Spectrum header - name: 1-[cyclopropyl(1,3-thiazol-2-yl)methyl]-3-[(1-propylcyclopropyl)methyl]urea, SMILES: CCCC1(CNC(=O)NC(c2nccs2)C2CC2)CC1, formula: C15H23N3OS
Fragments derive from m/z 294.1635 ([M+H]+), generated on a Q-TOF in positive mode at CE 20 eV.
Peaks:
136.0225	3 [C7H6NS+]
138.0379	100 [C7H8NS+]
155.0647	9 [C7H11N2S+]
181.0437	6 [C8H9N2OS+]
CCS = 172.5
